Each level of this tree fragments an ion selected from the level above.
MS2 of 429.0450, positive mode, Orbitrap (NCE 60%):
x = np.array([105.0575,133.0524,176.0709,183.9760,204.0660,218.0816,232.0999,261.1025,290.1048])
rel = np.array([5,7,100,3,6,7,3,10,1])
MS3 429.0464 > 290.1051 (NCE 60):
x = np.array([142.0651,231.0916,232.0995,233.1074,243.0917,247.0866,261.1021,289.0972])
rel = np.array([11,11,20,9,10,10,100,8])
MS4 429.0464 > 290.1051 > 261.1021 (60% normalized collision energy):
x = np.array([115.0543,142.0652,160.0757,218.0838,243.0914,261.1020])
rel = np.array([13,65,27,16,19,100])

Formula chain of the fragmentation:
C20H18BrN2O4+ -(C2H4BrO2)-> C18H14N2O2+ -(CHO)-> C17H13N2O+
What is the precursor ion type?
[M+H]+
Which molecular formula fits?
C20H17BrN2O4
Connectivity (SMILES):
COC(=O)c1cc(OCC(=O)Nc2ccc(Br)cc2)c2cc(C)ccc2n1
